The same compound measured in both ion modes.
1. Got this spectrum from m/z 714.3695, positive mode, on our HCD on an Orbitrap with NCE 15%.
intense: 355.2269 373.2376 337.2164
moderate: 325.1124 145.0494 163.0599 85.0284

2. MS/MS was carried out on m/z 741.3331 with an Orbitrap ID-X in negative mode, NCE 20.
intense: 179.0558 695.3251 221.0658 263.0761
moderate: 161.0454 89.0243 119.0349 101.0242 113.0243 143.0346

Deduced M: 696.3357 from 714.3695 as [M+NH4]+; 696.3349 from 741.3331 as [M+HCOO]-.
formula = C35H52O14
fragments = from the [M+NH4]+ precursor, 373.2376 C23H33O4+, 355.2269 C23H31O3+, 337.2164 C23H29O2+, 325.1124 C12H21O10+, 145.0494 C6H9O4+
class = Steroidal glycosides
smiles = CC12CCC(OC3OC(CO)C(O)C(O)C3OC3OC(CO)C(O)C(O)C3O)CC1=CCC1C2CCC2(C)C(C3=CC(=O)OC3)CCC12O
name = Xysmalorin
main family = Apocynaceae
